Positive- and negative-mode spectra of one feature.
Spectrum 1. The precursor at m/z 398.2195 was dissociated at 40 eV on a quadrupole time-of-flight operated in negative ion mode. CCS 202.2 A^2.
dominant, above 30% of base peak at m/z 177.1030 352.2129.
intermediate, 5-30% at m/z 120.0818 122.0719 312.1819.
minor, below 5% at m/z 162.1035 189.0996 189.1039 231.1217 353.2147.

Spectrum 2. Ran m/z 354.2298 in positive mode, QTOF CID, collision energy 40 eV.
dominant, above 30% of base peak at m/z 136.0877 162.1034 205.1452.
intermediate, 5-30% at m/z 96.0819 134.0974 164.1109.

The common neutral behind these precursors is 353.2213 from 398.2195 as [M+HCOO]-; 353.2225 from 354.2298 as [M+H]+.
Which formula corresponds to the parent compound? C20H27N5O
Fragmentation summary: from the [M+HCOO]- precursor, 352.2129 C20H26N5O-, 312.1819 C17H22N5O-, 177.1030 C10H13N2O-, 122.0719 C6H8N3-, 120.0818 C8H10N-
SMILES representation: Cc1cc(C)cc(NC(=O)CN2CCCC(c3nncn3C3CC3)C2)c1
